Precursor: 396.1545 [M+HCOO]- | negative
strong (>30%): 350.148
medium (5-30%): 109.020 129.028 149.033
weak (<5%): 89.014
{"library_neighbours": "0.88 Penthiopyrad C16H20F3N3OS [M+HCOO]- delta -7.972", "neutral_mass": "351.1558", "formula": "C18H20F3N3O", "fragments": "350.148 C18H19F3N3O-, 149.033 C5H4F3N2-, 109.020 C5H2FN2-", "smiles": "O=C(NCC1(c2ccccc2)CCCC1)c1cnn(CC(F)(F)F)c1", "name": "N-[(1-phenylcyclopentyl)methyl]-1-(2,2,2-trifluoroethyl)-1H-pyrazole-4-carboxamide", "instrument": "Bruker timsTOF Pro 2", "collision_energy": "stepped 20/40/60 eV", "ccs": "189.8"}
